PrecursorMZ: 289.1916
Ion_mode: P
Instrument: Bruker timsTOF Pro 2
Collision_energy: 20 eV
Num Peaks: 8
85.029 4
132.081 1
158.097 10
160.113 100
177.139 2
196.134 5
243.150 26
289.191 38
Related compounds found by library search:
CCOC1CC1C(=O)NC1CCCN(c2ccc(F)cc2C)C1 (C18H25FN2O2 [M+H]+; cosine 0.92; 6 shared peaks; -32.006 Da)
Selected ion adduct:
[M+H]+
State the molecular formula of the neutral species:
C17H24N2O2
Note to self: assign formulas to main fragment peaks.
243.150 C15H19N2O+; 196.134 C11H18NO2+; 160.113 C11H14N+; 158.097 C11H12N+; 85.029 C4H5O2+
Can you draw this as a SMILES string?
CCOC1CC1C(=O)NC1CCCN(c2ccccc2)C1
